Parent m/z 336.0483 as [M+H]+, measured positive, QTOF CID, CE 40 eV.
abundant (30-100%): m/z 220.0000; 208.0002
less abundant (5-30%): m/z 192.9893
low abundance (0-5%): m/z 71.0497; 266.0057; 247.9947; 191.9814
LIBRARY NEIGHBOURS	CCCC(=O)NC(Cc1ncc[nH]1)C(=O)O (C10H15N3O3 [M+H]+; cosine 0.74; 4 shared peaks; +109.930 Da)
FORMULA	C14H13N3O3S2
SMILES	O=C(COC1CCOC1)Nc1nc2ccc3scnc3c2s1
